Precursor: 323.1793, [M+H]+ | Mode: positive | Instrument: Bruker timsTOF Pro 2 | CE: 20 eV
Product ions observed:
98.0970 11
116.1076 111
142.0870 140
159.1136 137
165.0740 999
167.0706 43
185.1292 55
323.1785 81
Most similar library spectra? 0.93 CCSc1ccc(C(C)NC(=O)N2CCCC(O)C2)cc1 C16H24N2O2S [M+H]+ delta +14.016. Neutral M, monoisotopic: 322.1715. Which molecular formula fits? C17H26N2O2S. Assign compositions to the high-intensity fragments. 165.0740 C10H13S+, 159.1136 C7H15N2O2+, 142.0870 C7H12NO2+. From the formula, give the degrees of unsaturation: 6. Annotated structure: CCSc1ccc(C(C)NC(=O)N2CCCC(CO)C2)cc1.
